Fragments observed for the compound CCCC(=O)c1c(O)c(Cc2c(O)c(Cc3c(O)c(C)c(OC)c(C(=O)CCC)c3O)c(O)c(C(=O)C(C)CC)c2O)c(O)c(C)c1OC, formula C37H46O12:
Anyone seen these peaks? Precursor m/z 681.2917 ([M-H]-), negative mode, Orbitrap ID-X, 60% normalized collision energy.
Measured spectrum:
Big peaks, over 30% | 208.0735 [C11H12O4-] 209.0812 [C11H13O4-] 221.0812 [C12H13O4-]
Mid-size peaks, 5 to 30% | 125.0240 137.0240 153.0554 [C8H9O3-] 165.0916 [C10H13O2-] 166.0268 203.0708 [C12H11O3-] 205.0500 [C11H9O4-] 223.0968 [C12H15O4-] 233.0811 [C13H13O4-] 235.0969 [C13H15O4-]
Small peaks, up to 5% | 109.0291 125.0605 [C7H9O2-] 138.0319 163.0032 192.0788 [C11H12O3-] 193.0865 [C11H13O3-] 220.0735 [C12H12O4-]
